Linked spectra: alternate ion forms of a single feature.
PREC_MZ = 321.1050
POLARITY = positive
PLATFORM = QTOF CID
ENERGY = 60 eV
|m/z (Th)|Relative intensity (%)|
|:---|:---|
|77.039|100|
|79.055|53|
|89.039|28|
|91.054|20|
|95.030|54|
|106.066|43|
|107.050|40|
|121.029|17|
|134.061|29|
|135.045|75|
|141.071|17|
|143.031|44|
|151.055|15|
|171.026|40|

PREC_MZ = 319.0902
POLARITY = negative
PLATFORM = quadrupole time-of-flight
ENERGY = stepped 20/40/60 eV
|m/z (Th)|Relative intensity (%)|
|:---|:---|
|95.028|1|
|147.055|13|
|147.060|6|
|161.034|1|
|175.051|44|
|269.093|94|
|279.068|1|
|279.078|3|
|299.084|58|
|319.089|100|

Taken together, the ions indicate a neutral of 320.0977 from 321.1050 as [M+H]+; 320.0975 from 319.0902 as [M-H]-.
Which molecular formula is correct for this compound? C16H14F2N2O3
Label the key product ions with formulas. from the [M-H]- precursor, 299.084 C16H12FN2O3-, 279.078 C16H11N2O3-, 269.093 C15H13N2O3-, 175.051 C9H7N2O2-, 147.055 C8H7N2O-
What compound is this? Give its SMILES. NC(=O)c1cccc(CNC(=O)c2cccc(OC(F)F)c2)c1
